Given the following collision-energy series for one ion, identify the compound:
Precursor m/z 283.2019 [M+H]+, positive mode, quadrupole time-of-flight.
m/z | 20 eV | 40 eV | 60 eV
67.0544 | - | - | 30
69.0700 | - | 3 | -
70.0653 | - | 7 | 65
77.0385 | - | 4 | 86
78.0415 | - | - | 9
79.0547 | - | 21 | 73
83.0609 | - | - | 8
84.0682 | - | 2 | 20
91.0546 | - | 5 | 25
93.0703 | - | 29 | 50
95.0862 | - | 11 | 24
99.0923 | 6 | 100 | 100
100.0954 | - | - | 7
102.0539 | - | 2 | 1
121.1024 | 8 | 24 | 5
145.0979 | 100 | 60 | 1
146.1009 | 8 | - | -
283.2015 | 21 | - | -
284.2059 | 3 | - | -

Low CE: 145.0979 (C6H13N2O2+) most intense. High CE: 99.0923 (C5H11N2+) most intense.
FRAGMENTS: 145.0979 C6H13N2O2+, 121.1024 C9H13+, 99.0923 C5H11N2+, 95.0862 C7H11+, 93.0703 C7H9+, 91.0546 C7H7+, 84.0682 C4H8N2+, 79.0547 C6H7+
FORMULA: C15H26N2O3
NAME: 2-[4-(3-cyclohexylpropanoyl)piperazin-1-yl]acetic acid
SMILES: O=C(O)CN1CCN(C(=O)CCC2CCCCC2)CC1
